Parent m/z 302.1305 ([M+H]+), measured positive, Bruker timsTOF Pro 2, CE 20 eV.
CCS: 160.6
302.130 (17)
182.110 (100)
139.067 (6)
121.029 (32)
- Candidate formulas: C17H20NO2P (+0.2 ppm), C11H19F4N3S (-1.2 ppm), C16H16FN3O2 (+1.9 ppm), C8H21ClFN7S (-6.5 ppm); 32 CHNOPSFCl formulas within 10 ppm
- Based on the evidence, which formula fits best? C16H16FN3O2
- Interpreted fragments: 182.110 C9H13FN3+, 139.067 C7H8FN2+, 121.029 C7H5O2+
- Double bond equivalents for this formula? 10
- 2D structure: O=C(c1ccccc1O)N1CCN(c2ncccc2F)CC1
